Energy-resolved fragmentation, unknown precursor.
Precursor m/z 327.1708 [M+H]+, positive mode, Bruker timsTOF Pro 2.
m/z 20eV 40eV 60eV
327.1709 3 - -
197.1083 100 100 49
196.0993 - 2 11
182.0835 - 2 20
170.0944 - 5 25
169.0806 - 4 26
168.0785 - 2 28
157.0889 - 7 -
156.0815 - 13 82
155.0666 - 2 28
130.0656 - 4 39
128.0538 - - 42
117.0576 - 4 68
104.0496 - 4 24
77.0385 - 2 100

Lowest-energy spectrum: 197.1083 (C13H13N2+) on top. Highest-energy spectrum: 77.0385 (C6H5+) on top.
Top-ranked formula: C19H22N2O3
Please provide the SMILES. O=C(OCc1nn(-c2ccccc2)c2c1CCC2)C1(O)CCCC1
